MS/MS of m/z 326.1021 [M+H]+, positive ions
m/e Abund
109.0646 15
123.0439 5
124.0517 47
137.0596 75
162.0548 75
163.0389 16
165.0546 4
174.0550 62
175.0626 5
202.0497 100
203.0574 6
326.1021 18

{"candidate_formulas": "C7H19F3N5O2PS (-0.3 ppm), C18H15NO5 (-0.6 ppm), C19H19NS2 (-3.3 ppm); 32 CHNOPSFCl formulas within 5 ppm", "formula": "C18H15NO5", "smiles": "COc1ccc(OCC(=O)Nc2cc(=O)oc3ccccc23)cc1", "instrument": "Orbitrap ID-X", "collision_energy": "NCE 30%"}
